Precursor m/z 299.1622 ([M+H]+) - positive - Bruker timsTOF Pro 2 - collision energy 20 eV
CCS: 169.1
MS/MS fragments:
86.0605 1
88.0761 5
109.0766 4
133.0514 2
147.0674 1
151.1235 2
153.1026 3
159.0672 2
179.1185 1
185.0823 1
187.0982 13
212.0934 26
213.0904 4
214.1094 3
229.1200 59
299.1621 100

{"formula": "C15H18N6O", "smiles": "CC(C)c1nc(C2CCCN(c3nccnc3C#N)C2)no1", "name": "3-{3-[5-(propan-2-yl)-1,2,4-oxadiazol-3-yl]piperidin-1-yl}pyrazine-2-carbonitrile"}
